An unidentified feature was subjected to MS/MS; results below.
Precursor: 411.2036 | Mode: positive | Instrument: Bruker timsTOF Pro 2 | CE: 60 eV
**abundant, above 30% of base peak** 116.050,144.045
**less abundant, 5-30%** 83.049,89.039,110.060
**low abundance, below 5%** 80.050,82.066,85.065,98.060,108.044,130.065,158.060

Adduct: [M+H]+
Formula: C22H26N4O4
Name: 2-{4-methoxy-4-[3-(oxan-4-yl)-1,2,4-oxadiazol-5-yl]piperidine-1-carbonyl}-1H-indole
Smiles: COC1(c2nc(C3CCOCC3)no2)CCN(C(=O)c2cc3ccccc3[nH]2)CC1
